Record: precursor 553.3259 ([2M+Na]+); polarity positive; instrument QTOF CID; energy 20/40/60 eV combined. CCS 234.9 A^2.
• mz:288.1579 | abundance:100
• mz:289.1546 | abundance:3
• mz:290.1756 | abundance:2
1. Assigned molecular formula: C15H23NO3
2. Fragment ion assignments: 288.1579 C15H23NNaO3+
